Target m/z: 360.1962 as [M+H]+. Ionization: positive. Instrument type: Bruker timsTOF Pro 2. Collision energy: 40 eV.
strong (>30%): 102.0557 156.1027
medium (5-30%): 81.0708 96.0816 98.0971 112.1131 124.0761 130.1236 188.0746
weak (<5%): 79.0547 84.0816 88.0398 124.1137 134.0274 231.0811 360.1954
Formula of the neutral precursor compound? C16H29N3O4S
What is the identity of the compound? N-[(3R)-1-(cyclopropanesulfonyl)piperidin-3-yl]-4-methoxyazepane-1-carboxamide
Proposed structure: COC1CCCN(C(=O)NC2CCCN(S(=O)(=O)C3CC3)C2)CC1
